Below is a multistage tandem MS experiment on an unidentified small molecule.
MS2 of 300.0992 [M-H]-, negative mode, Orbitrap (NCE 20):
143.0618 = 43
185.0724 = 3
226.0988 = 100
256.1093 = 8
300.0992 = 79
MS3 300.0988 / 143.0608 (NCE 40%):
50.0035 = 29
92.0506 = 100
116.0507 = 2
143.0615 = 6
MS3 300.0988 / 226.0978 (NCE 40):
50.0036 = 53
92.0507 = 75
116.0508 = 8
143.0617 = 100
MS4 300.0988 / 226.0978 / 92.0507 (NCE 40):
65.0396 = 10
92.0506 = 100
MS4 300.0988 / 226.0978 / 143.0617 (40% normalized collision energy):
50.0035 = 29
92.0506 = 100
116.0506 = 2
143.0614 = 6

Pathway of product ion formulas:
C15H14N3O4-, minus C6H7NO4 gives C9H7N2-
C15H14N3O4-, minus C2H2O3 gives C13H12N3O-, minus C4H5NO gives C9H7N2-
{"formula": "C15H15N3O4", "smiles": "O=C(NC1(C(=O)O)CCOC1)c1ccn(-c2ccccc2)n1"}
